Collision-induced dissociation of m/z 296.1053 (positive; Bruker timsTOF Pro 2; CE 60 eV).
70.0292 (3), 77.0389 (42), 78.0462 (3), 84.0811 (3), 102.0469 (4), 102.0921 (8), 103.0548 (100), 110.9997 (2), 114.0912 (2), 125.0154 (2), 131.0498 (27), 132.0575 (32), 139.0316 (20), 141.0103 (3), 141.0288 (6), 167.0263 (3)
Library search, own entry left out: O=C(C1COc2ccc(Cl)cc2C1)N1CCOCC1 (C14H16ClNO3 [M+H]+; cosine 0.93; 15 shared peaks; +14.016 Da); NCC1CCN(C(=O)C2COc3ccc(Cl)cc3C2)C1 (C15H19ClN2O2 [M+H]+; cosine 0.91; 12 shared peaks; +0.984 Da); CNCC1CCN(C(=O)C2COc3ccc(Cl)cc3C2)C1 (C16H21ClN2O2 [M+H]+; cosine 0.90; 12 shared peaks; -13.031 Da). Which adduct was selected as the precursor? [M+H]+. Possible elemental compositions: C15H18ClNO3 (+1.7 ppm), C13H14F5NO (-5.2 ppm), C8H14F5N3O3 (+8.4 ppm), C10H15F6NO2 (-9.1 ppm); 36 CHNOPSFCl formulas within 10 ppm. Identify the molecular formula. C15H18ClNO3. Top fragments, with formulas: 167.0263 C9H8ClO+; 139.0316 C8H8Cl+; 131.0498 C9H7O+; 103.0548 C8H7+; 102.0921 C5H12NO+; 102.0469 C8H6+; 77.0389 C6H5+; 70.0292 C3H4NO+. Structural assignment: CC1COCCN1C(=O)C1COc2ccc(Cl)cc2C1.
